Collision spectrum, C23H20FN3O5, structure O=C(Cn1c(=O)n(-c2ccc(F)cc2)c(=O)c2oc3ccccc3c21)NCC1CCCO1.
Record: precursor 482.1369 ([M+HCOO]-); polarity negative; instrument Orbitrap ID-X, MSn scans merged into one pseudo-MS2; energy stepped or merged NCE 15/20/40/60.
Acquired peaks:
(117.0341,100)
(172.0394,97)
(299.1020,65)
(436.1288,37)
(144.0448,24)
(44.9976,16)
(41.9982,7) "CNO-"
(162.0551,3)
